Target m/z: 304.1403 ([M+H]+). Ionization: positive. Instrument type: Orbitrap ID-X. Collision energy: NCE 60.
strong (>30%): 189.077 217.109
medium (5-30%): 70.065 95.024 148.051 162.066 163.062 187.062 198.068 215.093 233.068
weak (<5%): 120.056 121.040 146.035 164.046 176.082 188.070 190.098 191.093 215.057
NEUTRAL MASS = 303.1331
PRECURSOR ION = C14H18N5O3+
FRAGMENTS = 233.068 C10H9N4O3+, 217.109 C11H13N4O+, 215.093 C11H11N4O+, 189.077 C9H9N4O+, 187.062 C9H7N4O+, 162.066 C8H8N3O+, 148.051 C7H6N3O+, 70.065 C4H8N+
FORMULA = C14H17N5O3
RDBE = 9
CLASS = Piperazines
GROUPS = carboxylic acid, secondary amine, pyridine, piperazine, pyrimidine
SMILES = CCn1cc(C(=O)O)c(=O)c2cnc(N3CCNCC3)nc21
NAME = pipemidic acid
